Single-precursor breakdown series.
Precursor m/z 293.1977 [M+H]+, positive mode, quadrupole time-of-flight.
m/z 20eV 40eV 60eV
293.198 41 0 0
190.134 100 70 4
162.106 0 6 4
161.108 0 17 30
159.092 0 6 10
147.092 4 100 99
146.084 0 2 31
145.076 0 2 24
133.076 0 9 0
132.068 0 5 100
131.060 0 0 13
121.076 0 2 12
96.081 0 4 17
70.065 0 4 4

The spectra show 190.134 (C11H16N3+) as the strongest signal at low energy, with 132.068 (C8H8N2+) taking its place at high energy.
fragments: 190.134 C11H16N3+, 161.108 C10H13N2+, 159.092 C10H11N2+, 147.092 C9H11N2+, 146.084 C9H10N2+, 145.076 C9H9N2+, 132.068 C8H8N2+, 131.060 C8H7N2+
formula: C15H24N4O2
smiles: N1(CCC(=O)N(C)OC)CCC(c2nccc(C)n2)CC1
